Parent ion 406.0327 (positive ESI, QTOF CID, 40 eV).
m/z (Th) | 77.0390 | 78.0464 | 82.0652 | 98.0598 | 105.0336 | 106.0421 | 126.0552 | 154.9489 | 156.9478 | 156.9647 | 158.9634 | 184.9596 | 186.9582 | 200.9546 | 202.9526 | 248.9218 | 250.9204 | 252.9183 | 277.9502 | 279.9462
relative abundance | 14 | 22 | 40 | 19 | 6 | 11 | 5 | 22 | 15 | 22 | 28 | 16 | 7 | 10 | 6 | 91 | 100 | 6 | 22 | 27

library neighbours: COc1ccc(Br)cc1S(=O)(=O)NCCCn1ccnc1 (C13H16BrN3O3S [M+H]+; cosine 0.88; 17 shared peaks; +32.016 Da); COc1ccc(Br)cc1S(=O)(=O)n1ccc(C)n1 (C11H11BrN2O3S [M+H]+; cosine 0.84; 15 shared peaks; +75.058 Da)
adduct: [M+H]+
neutral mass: 405.0246
formula: C15H20BrNO5S
fragments: 248.9218 C7H6BrO3S+; 156.9647 C6H6Br+; 154.9489 C6H4Br+; 82.0652 C5H8N+; 78.0464 C6H6+
smiles: CCOC(=O)C1CCN(S(=O)(=O)c2cc(Br)ccc2OC)CC1
